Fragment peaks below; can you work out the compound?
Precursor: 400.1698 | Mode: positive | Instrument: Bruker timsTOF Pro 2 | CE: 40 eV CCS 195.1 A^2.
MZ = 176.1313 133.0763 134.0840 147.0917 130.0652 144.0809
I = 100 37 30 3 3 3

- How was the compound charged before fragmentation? [M+H]+
- Chemical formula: C21H25N3O3S
- Suggested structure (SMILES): CC1CN(C)c2ccccc2N(S(=O)(=O)c2ccc3c(c2)C(C)(C)C(=O)N3)C1
